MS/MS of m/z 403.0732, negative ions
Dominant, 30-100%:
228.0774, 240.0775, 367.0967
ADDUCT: [M+Cl]-
FORMULA: C19H17ClN4O2
FRAGMENTS: 367.0967 C19H16ClN4O2-; 240.0775 C13H10N3O2-; 228.0774 C12H10N3O2-
NAME: N-[(1H-1,3-benzodiazol-2-yl)methyl]-1-(4-chlorophenyl)-5-oxopyrrolidine-3-carboxamide
SMILES: O=C(NCc1nc2ccccc2[nH]1)C1CC(=O)N(c2ccc(Cl)cc2)C1
INSTRUMENT: Orbitrap ID-X
COLLISION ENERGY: NCE 15%
